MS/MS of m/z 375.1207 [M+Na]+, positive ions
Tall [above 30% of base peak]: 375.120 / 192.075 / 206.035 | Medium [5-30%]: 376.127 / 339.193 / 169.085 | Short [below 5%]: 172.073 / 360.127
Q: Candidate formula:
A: C14H20N6O3S
Q: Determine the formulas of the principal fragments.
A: 206.035 C7H9N3NaOS+, 192.075 C7H11N3NaO2+
Q: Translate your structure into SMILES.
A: Cc1noc(C2CC(O)CN2C(=O)Nc2nnc(CC(C)C)s2)n1
Q: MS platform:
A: Bruker timsTOF Pro 2
Q: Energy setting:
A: 20 eV
Q: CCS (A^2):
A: 196.0
